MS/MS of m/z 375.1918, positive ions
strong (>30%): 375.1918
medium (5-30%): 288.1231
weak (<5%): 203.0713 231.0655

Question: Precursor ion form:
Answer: [M+H]+
Question: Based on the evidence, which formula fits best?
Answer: C20H26N2O5
Question: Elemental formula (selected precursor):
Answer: C20H27N2O5+
Question: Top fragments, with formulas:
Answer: 288.1231 C16H18NO4+; 231.0655 C13H11O4+
Question: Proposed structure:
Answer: Cc1c(CC(=O)NCCCN2CCOCC2)c(=O)oc2c(C)c(O)ccc12
Question: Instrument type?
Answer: Orbitrap ID-X
Question: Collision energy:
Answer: 20% (normalized)
